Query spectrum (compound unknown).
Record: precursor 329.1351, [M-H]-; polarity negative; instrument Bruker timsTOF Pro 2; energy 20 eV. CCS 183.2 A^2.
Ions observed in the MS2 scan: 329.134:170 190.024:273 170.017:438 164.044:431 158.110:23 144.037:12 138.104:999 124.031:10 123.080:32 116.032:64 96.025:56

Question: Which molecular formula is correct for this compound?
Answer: C13H17F3N6O
Question: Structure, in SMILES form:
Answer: CCCc1cc(NC(=O)Nc2ccn(CC(F)(F)F)n2)n(C)n1
